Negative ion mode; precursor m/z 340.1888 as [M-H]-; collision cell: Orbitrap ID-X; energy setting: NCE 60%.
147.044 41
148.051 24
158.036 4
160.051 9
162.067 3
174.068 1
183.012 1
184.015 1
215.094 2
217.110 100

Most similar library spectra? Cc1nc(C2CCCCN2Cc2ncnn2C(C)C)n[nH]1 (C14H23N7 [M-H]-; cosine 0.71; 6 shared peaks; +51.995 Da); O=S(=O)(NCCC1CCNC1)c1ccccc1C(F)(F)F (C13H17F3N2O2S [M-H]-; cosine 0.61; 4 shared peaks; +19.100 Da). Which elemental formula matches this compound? C17H23N7O. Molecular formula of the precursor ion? C17H22N7O-. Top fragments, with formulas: 217.110 C11H13N4O-, 162.067 C8H8N3O-, 160.051 C8H6N3O-, 158.036 C8H4N3O-, 148.051 C7H6N3O-, 147.044 C7H5N3O-. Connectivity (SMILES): CC(C)c1n[nH]c(CN2CCN(c3cccc4[nH]c(=O)[nH]c34)CC2)n1.
